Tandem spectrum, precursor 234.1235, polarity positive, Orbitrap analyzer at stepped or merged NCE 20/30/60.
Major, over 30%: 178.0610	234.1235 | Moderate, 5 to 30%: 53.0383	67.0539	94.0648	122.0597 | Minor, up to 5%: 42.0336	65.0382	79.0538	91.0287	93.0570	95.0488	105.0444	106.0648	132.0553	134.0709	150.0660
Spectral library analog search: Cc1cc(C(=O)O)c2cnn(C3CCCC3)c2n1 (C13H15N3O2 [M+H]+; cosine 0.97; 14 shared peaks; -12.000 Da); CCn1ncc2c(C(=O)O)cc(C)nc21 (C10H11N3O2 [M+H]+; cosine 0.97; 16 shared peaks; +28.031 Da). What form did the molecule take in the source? [M+H]+. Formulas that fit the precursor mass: C12H15N3O2 (-0.9 ppm), C7H16ClN7 (+2.8 ppm), C7H15F4N3O (+4.7 ppm). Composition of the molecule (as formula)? C12H15N3O2. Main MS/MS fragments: 178.0610 C8H8N3O2+. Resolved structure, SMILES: CCC(C)n1ncc2c(C(=O)O)cc(C)nc21. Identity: 1-(butan-2-yl)-6-methyl-1H-pyrazolo[3,4-b]pyridine-4-carboxylic acid.
